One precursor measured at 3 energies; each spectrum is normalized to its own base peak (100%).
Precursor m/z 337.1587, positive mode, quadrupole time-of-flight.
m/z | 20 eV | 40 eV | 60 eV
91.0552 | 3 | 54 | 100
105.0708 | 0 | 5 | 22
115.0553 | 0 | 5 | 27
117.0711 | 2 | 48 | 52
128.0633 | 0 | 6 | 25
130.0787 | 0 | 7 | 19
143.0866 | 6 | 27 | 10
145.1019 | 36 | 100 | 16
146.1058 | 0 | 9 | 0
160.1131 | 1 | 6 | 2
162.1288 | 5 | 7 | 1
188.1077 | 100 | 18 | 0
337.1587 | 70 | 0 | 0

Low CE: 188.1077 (C12H14NO+) most intense. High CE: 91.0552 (C7H7+) most intense.
{"adduct": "[M+H]+", "fragments": "188.1077 C12H14NO+; 145.1019 C11H13+; 143.0866 C11H11+; 130.0787 C10H10+; 128.0633 C10H8+; 117.0711 C9H9+; 115.0553 C9H7+; 105.0708 C8H9+", "formula": "C17H24N2O3S", "smiles": "O=C(NCC1CCS(=O)(=O)C1)N1CCC(Cc2ccccc2)C1", "name": "3-benzyl-N-[(1,1-dioxo-1lambda6-thiolan-3-yl)methyl]pyrrolidine-1-carboxamide"}
